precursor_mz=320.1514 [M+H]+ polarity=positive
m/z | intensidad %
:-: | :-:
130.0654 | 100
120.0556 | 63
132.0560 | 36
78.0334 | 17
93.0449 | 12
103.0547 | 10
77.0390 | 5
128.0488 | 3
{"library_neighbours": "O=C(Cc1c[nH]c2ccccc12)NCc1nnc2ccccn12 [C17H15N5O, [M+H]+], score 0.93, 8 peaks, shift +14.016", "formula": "C18H17N5O", "smiles": "CN(Cc1nnc2ccccn12)C(=O)Cc1c[nH]c2ccccc12", "instrument": "Bruker timsTOF Pro 2", "collision_energy": "60 eV", "ccs": "166.2"}
